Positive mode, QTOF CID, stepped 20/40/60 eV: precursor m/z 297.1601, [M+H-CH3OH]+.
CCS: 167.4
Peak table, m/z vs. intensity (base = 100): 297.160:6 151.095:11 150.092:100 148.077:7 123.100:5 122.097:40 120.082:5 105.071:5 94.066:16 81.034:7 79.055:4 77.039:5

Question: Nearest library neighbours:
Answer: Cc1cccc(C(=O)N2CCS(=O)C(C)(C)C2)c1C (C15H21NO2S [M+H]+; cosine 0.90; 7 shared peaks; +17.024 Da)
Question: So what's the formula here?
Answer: C19H24N2O3
Question: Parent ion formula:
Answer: C18H21N2O2+
Question: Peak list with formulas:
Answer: 150.092 C9H12NO+; 148.077 C9H10NO+; 122.097 C8H12N+; 120.082 C8H10N+; 105.071 C8H9+; 94.066 C6H8N+; 81.034 C5H5O+; 77.039 C6H5+
Question: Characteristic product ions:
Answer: 77.039 = phenyl
Question: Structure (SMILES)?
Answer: COCc1ccc(C2CCCN2C(=O)NCCc2ccccc2)o1
